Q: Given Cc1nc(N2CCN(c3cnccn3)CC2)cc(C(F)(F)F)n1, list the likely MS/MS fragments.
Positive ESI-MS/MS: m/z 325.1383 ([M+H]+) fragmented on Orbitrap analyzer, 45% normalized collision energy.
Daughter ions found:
large (> 30 %) | 204.0742, 148.0866
medium (5–30 %) | 325.1381, 202.0784, 177.0633, 149.0819, 122.0710
small (≤ 5 %) | 230.0904, 163.0474, 143.0412, 97.0394
